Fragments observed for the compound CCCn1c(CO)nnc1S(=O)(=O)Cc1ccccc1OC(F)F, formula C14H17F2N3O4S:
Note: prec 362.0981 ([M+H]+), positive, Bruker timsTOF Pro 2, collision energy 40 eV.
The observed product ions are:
| peak_mz | Relative intensity | annotation |
| :-: | :-: | :-: |
| 83.030 | 0.03 |  |
| 91.055 | 0.09 |  |
| 107.050 | 0.03 |  |
| 109.045 | 1.00 |  |
| 115.055 | 0.10 |  |
| 116.050 | 0.03 |  |
| 119.050 | 0.02 | C8H7O+ |
| 142.053 | 0.03 |  |
| 142.066 | 0.12 |  |
| 149.040 | 0.04 |  |
| 150.048 | 0.04 |  |
| 157.047 | 0.49 | C8H7F2O+ |
| 164.051 | 0.04 |  |
| 170.061 | 0.27 |  |
| 170.072 | 0.17 |  |
| 171.070 | 0.05 |  |
| 184.058 | 0.04 |  |
| 190.067 | 0.03 |  |
| 218.073 | 0.24 |  |
| 238.079 | 0.02 |  |
Ion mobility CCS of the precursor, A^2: 169.8
